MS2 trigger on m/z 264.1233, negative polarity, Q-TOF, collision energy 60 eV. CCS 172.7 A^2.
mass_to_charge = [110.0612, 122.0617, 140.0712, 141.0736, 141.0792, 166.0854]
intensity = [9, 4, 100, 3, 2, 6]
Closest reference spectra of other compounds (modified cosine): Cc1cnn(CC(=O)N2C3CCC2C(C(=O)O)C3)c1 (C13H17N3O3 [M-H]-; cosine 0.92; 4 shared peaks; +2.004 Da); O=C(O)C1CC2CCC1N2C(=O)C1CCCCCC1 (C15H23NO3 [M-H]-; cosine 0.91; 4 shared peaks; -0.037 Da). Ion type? [M-H]-. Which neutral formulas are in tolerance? C15H20FNS (+2.0 ppm), C14H19NO4 (-3.1 ppm), C10H15N7O2 (+7.0 ppm), C11H20FNO5 (-7.4 ppm), C7H16F5N5 (-7.6 ppm); 13 CHNOPSFCl formulas within 10 ppm. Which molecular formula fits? C14H19NO4. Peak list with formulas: 140.0712 C7H10NO2-; 122.0617 C7H8NO-; 110.0612 C6H8NO-. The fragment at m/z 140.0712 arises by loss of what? C7H8O2. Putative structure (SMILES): O=C(O)C1CC2CCC1N2C(=O)C1CC2CCC1O2.
